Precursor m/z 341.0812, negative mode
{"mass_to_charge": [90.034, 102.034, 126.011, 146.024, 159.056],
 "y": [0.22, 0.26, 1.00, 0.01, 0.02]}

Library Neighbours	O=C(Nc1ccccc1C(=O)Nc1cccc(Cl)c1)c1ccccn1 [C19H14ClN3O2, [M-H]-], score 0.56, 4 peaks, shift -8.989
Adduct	[M-H]-
Neutral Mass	342.0884
Formula	C17H15ClN4O2
Fragments	102.034 C7H4N-; 90.034 C6H4N-
Rdbe	12
Smiles	Cn1nc(CNC(=O)Nc2ccccc2Cl)c2ccccc2c1=O
Instrument	Orbitrap ID-X
Collision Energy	NCE 60
